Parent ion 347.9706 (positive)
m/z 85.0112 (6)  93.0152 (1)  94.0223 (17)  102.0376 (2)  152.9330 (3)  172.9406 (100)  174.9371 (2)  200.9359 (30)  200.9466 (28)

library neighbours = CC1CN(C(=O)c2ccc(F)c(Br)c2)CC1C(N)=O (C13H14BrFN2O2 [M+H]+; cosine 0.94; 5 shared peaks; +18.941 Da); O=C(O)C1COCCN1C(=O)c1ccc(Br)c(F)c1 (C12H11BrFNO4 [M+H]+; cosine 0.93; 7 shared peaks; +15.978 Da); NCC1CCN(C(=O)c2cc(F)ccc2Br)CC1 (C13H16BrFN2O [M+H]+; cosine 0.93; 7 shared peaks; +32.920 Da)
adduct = [M+H]+
neutral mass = 346.9627
formula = C12H11BrFNO3S
smiles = O=C(NC1(C(=O)O)CCSC1)c1ccc(Br)c(F)c1
instrument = Bruker timsTOF Pro 2
collision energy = 60 eV
ccs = 164.2
